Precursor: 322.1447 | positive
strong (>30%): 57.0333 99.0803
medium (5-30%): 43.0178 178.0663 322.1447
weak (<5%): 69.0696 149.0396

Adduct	[M+H]+
Neutral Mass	321.1376
Candidate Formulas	C15H22F3NOS (0.0 ppm), C17H20FNO4 (-0.7 ppm), C8H19F4N7S (+4.8 ppm), C18H16FN5 (-4.8 ppm); 23 CHNOPSFCl formulas within 5 ppm
Formula	C17H20FNO4
Smiles	C1Cc2cc(F)c(C(=O)O)cc2CN1C(=O)C1(C)CCCOC1
Instrument	Orbitrap ID-X
Collision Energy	NCE 20/30/60 merged
